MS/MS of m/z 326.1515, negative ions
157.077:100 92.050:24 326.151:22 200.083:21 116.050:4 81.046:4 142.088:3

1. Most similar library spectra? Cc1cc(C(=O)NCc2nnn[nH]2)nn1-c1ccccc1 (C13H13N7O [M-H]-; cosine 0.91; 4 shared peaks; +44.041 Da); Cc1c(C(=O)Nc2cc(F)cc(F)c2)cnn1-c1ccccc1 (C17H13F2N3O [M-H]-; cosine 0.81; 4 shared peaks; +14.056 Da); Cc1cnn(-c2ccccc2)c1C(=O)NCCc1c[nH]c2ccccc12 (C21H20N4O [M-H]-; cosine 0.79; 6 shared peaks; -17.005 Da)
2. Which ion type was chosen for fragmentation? [M-H]-
3. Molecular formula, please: C18H21N3O3
4. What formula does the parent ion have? C18H20N3O3-
5. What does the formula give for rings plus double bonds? 10
6. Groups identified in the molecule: carboxylic acid; amide; benzene ring; pyrazole
7. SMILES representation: Cc1c(C(=O)NC2CCCCC2C(=O)O)cnn1-c1ccccc1
8. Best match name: rac-(1R,2S)-2-(5-methyl-1-phenyl-1H-pyrazole-4-amido)cyclohexane-1-carboxylic acid
9. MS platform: Bruker timsTOF Pro 2
10. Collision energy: 40 eV
11. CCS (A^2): 187.5
